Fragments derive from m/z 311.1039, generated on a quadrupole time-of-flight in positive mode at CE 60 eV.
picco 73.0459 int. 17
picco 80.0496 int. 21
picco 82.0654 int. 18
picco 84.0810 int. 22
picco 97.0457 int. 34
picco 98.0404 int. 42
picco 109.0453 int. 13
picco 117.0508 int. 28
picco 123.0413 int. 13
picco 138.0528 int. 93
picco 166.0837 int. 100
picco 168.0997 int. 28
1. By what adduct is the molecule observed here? [M+H]+
2. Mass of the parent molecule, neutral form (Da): 310.0963
3. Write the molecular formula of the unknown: C12H17F3N2O2S
4. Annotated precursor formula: C12H18F3N2O2S+
5. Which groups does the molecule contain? nitrile, sulfonamide, piperidine, trifluoromethyl
6. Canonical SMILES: N#CC1(CS(=O)(=O)N2CCCC(CC(F)(F)F)C2)CC1
